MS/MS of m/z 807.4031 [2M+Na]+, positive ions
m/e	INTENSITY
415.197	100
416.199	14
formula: C20H24N8O
fragments: 415.197 C20H24N8NaO+
rdbe: 13
instrument: Bruker timsTOF Pro 2
collision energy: 60 eV
ccs: 276.4
